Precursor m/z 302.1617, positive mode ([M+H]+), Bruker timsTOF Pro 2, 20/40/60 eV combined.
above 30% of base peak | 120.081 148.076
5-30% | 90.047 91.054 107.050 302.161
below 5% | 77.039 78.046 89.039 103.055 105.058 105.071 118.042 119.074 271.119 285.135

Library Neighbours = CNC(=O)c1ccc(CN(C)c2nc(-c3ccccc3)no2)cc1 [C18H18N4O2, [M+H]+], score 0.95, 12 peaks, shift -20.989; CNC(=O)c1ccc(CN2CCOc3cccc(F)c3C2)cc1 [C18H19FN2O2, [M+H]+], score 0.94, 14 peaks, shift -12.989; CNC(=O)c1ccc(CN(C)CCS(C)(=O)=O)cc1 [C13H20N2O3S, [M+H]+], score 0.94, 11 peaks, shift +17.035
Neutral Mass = 301.1539
Candidate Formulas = C15H19N5O2 (+1.8 ppm), C12H25F2NO3S (+7.0 ppm), C13H18F3N5 (+9.9 ppm); 23 CHNOPSFCl formulas within 10 ppm
Formula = C15H19N5O2
Fragments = 271.119 C14H15N4O2+, 148.076 C9H10NO+, 120.081 C8H10N+, 118.042 C6H4N3+, 107.050 C7H7O+, 91.054 C7H7+, 90.047 C7H6+, 77.039 C6H5+
Smiles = CCCc1nc(C(N)=O)nn1Cc1ccc(C(=O)NC)cc1
